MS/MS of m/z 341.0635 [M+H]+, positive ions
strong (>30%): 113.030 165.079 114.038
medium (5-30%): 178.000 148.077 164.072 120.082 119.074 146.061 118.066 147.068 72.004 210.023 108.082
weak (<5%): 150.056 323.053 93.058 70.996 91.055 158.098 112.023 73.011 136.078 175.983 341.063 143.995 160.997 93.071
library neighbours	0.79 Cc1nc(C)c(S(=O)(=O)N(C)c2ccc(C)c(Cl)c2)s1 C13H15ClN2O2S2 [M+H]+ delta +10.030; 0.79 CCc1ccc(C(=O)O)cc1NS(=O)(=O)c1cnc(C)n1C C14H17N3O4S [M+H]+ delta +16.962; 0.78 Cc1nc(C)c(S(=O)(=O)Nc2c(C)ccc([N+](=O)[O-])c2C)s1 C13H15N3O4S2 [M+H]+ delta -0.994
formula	C14H16N2O4S2
fragments	178.000 C5H8NO2S2+; 164.072 C9H10NO2+; 148.077 C9H10NO+; 114.038 C5H8NS+; 113.030 C5H7NS+
smiles	Cc1nc(C)c(S(=O)(=O)Nc2ccc(C(=O)O)c(C)c2C)s1
instrument	Bruker timsTOF Pro 2
collision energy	40 eV
ccs	176.8
